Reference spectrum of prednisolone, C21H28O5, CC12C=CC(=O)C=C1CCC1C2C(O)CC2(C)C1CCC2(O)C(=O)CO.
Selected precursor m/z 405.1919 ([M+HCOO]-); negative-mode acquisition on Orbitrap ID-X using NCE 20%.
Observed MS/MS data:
mz=44.9977 int=6
mz=327.1588 int=2
mz=329.1742 int=100
mz=359.1847 int=3
mz=405.1906 int=5
